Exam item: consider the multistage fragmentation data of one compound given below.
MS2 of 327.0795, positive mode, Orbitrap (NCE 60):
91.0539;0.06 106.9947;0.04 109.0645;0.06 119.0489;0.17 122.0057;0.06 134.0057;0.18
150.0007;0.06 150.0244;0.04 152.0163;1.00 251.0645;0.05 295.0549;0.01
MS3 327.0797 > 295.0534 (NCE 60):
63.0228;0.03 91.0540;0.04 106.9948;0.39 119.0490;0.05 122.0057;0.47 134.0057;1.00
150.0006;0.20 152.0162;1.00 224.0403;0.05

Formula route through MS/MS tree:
C17H15N2O3S+ -(CH4O)-> C16H11N2O2S+
1. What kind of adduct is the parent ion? [M+H]+
2. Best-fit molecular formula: C17H14N2O3S
3. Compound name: METHYL 3-(3-METHYLBENZAMIDO)THIENO[2,3-B]PYRIDINE-2-CARBOXYLATE
4. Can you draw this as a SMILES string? COC(=O)c1sc2ncccc2c1NC(=O)c1cccc(C)c1
